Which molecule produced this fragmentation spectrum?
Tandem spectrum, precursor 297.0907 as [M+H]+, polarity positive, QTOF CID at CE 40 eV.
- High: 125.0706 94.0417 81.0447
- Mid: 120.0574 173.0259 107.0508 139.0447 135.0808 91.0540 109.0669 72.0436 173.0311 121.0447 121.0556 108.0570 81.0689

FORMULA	C13H16N2O4S
SMILES	C#CCNC(=O)NCCOc1ccc(S(C)(=O)=O)cc1
